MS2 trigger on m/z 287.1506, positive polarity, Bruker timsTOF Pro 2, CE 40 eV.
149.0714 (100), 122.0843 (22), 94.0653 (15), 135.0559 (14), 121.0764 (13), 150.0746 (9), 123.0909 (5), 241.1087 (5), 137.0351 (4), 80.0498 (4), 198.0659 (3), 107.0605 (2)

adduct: [M+H]+
formula: C15H18N4O2
precursor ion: C15H19N4O2+
neutral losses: C2H6O (ethanol) to 241.1087
smiles: CCOc1ncccc1NC(=O)c1ccc(N(C)C)nc1
name: 6-(dimethylamino)-N-(2-ethoxypyridin-3-yl)pyridine-3-carboxamide
